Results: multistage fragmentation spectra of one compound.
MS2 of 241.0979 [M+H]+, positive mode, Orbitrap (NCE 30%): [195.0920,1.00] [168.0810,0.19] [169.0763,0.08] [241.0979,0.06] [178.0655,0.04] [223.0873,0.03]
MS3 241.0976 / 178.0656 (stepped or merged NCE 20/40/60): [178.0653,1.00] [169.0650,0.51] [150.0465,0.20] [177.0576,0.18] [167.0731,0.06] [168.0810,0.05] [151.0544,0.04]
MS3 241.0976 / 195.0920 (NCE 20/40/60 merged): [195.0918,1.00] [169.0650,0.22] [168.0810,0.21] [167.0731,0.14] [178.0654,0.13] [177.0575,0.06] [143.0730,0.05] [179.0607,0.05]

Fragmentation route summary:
C14H13N2O2+, minus CH5NO2 gives C13H8N+
C14H13N2O2+, minus CH2O2 gives C13H11N2+
Chemical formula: C14H12N2O2. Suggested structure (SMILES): c1ccc(C=Cc2ccc(N)cc2)nc1C(=O)O.
